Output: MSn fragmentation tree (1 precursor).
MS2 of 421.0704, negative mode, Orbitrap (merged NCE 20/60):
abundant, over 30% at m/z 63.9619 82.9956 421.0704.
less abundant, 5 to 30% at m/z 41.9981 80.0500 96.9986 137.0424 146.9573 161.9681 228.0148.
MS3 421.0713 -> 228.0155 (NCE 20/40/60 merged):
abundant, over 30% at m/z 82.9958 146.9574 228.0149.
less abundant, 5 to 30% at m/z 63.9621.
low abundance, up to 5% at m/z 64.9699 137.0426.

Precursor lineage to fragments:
C19H21N2O3S3- -(C10H11NOS)-> C9H10NO2S2-
What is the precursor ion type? [M-H]-. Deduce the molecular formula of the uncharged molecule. C19H22N2O3S3. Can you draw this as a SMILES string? O=C(c1cc2c(s1)CCCC2)N1CC2CC1CC2NS(=O)(=O)c1cccs1. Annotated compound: N-[2-(4,5,6,7-TETRAHYDRO-1-BENZOTHIOPHENE-2-CARBONYL)-2-AZABICYCLO[2.2.1]HEPTAN-5-YL]THIOPHENE-2-SULFONAMIDE.
